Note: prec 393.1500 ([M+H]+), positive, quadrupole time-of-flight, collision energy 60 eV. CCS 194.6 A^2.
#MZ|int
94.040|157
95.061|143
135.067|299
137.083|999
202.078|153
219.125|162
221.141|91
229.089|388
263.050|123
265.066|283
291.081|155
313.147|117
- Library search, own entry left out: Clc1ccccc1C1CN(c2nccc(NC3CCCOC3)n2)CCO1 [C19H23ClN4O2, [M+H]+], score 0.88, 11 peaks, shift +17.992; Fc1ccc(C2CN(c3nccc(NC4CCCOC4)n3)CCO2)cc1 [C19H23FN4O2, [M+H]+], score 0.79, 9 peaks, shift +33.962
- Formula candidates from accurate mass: C17H21FN6O2S (-0.9 ppm), C19H22ClFN4O2 (+3.0 ppm), C15H28Cl2F2N2O3 (-4.5 ppm), C12H19ClF2N10O (+7.0 ppm); 143 CHNOPSFCl formulas within 10 ppm
- Molecular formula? C19H22ClFN4O2
- Fragment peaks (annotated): 219.125 C11H15N4O+, 137.083 C6H9N4+, 135.067 C6H7N4+, 94.040 C4H4N3+
- Identify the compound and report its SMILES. Fc1ccc(C2CN(c3nccc(NC4CCCOC4)n3)CCO2)c(Cl)c1
